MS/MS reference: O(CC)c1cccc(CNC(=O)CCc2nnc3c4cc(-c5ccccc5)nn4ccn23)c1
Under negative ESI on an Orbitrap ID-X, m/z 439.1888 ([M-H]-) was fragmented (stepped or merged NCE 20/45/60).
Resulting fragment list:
{"m_z": [168.0560,204.1018,234.0773,288.0878,439.1880], "rel_int": [21,24,78,32,100], "ion": ["","C12H14NO2-","C13H8N5-","C16H10N5O-","C25H23N6O2-"]}
